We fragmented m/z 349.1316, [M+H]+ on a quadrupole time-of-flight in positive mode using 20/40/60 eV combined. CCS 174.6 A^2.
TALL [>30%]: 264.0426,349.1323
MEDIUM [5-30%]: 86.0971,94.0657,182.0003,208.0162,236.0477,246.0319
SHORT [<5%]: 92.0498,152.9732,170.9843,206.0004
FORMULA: C14H19F3N4OS
SMILES: O=C(C1CCN(c2nnc(C(F)(F)F)s2)CC1)N1CCCCC1
